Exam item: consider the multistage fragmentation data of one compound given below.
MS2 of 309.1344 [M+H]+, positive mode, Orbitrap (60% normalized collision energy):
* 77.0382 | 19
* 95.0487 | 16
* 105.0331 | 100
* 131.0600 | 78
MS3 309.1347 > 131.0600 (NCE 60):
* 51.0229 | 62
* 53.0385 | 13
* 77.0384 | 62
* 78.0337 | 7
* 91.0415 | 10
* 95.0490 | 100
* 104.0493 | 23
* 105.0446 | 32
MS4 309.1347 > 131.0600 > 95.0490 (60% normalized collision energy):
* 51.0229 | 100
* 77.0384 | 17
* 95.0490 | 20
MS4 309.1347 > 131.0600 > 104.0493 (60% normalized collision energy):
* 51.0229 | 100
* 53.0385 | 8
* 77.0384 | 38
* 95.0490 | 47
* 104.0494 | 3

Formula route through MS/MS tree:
C17H17N4O2+ -(C9H10N2O2)-> C8H7N2+ -(CHN)-> C7H6N+
Which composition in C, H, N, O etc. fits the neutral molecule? C17H16N4O2. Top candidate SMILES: NC(=O)Cn1c(CNC(=O)c2ccccc2)nc2ccccc21.
